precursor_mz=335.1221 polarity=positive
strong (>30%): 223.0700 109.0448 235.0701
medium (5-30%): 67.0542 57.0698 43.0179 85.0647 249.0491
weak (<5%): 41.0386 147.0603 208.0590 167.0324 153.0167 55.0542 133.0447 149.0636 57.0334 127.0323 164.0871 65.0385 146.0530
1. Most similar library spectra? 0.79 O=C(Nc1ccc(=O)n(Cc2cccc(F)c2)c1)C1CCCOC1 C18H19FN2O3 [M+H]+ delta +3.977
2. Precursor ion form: [M+H]+
3. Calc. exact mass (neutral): 334.1151
4. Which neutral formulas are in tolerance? C17H19FN2O2S (-0.9 ppm), C12H22F3O5P (-2.6 ppm), C11H22Cl2F2N4O (+2.8 ppm); 36 CHNOPSFCl formulas within 5 ppm
5. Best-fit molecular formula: C17H19FN2O2S
6. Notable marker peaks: 109.0448 = fluorobenzyl, 57.0698 = butyl cation
7. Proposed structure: Cc1nc(NC(=O)C2CCCOC2)sc1Cc1ccc(F)cc1
8. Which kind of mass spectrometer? Orbitrap ID-X
9. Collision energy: 60% (normalized)
